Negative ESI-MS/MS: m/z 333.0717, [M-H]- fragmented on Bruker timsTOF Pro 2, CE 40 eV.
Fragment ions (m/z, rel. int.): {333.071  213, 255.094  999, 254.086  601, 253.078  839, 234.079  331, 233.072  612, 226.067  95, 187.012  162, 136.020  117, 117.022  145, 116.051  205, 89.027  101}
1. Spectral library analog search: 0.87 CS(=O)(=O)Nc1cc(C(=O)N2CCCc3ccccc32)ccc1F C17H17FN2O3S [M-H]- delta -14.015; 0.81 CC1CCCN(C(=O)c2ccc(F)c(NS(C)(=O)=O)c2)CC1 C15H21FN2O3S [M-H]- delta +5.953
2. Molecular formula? C16H15FN2O3S
3. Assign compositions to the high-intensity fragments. 255.094 C15H12FN2O-; 253.078 C15H10FN2O-; 233.072 C15H9N2O-
4. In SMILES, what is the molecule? CS(=O)(=O)Nc1cc(C(=O)N2CCc3ccccc32)ccc1F
